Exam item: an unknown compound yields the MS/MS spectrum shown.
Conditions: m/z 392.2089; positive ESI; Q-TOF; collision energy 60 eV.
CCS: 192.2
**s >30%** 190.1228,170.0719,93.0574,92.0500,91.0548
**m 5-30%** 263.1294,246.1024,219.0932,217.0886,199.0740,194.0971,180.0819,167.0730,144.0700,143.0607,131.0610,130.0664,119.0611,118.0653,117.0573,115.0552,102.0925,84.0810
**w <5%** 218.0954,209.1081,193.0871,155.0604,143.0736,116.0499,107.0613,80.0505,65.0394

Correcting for [M+H]+, the parent compound comes out at 392.2089 - 1.0073 = 391.2016 Da.
Got 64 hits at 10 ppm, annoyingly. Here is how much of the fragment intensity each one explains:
C19H26FN5O3 -0.9 ppm, 97%
C22H25N5O2 +2.0 ppm, 100%
C20H30N3O3P -2.2 ppm, 97%
C21H30ClN3O2 -2.6 ppm, 92%
C17H26ClN9 +4.2 ppm, 93%
Highest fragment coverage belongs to C22H25N5O2, which deviates by +2.0 ppm and has RDBE 13.
Main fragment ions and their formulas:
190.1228 C12H16NO+, loss of C10H10N4O
170.0719 C10H8N3+, loss of C12H18N2O2
93.0574 C6H7N+, loss of C16H19N4O2
92.0500 C6H6N+, loss of C16H20N4O2
91.0548 C7H7+, loss of C15H19N5O2; benzyl/tropylium
Fragment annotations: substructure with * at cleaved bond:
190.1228 *C(c1ccccc1)N1CCC(O)CC1
93.0574 *Cc1ccccn1
92.0500 *Cc1ccccn1
91.0548 *C(*)c1ccccc1
It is 2-(4-hydroxypiperidin-1-yl)-2-phenyl-N-{1-[(pyridin-2-yl)methyl]-1H-pyrazol-4-yl}acetamide, C22H25N5O2; SMILES string O=C(Nc1cnn(Cc2ccccn2)c1)C(c1ccccc1)N1CCC(O)CC1.
